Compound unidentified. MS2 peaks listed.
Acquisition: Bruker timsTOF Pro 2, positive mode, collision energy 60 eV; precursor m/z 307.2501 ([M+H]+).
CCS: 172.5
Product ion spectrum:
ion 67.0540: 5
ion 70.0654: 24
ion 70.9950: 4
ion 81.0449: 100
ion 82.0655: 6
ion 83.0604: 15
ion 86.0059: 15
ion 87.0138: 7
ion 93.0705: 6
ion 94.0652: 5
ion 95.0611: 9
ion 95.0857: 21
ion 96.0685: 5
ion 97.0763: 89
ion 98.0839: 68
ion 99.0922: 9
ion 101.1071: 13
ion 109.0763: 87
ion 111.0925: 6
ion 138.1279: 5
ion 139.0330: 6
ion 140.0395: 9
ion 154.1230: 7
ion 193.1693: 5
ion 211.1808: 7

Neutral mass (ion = [M+H]+): 307.2501 - 1.0073 = 306.2428 Da.
The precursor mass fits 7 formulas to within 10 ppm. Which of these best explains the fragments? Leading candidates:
C14H31FN4O2 -0.9 ppm, 23%
C15H35N2O2P -2.6 ppm, 21%
C17H30N4O +2.8 ppm, 92%
C10H27FN10 +7.9 ppm, 53%
C14H34N4OS -8.2 ppm, 23%
Since C17H30N4O explains more fragment intensity than any rival, it was chosen (+2.8 ppm, RDBE 5).
Breaking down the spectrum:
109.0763 C6H9N2+, loss of C11H22N2O
98.0839 C5H10N2+, loss of C12H21N2O
97.0763 C5H9N2+, loss of C12H22N2O
81.0449 C4H5N2+, loss of C13H26N2O
70.0654 C4H8N+, loss of C13H23N3O
Structure: CCn1ccnc1CN1CCN(CC2(O)CCCCC2)CC1 (C17H30N4O).
